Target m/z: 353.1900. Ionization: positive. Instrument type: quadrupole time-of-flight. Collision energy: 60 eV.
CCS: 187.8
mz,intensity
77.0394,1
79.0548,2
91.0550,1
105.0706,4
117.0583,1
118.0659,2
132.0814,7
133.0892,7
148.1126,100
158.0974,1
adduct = [M+H]+
formula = C18H28N2O3S
smiles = Cc1ccc(C)c(N2CCN(S(=O)(=O)CC3CCOCC3)CC2)c1
